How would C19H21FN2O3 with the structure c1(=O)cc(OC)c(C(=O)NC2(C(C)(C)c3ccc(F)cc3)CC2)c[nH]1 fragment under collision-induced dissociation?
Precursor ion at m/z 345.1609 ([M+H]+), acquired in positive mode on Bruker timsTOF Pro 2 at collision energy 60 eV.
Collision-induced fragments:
Product m/z	norm. int.	Ion
78.035	14
92.998	12
93.022	23
94.029	24	C5H4NO+
95.036	19	C5H5NO+
96.045	18	C5H6NO+
108.045	100	C6H6NO+
109.046	54	C7H6F+
119.025	9	C6H3N2O+
124.040	54	C6H6NO2+
126.055	21	C6H8NO2+
135.060	11	C9H8F+
137.035	27	C6H5N2O2+
146.053	12	C10H7F+
147.060	10	C10H8F+
148.040	11
149.069	15	C8H9N2O+
151.051	10	C7H7N2O2+
152.035	36	C7H6NO3+
193.061	20	C9H9N2O3+
Collision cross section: 184.1
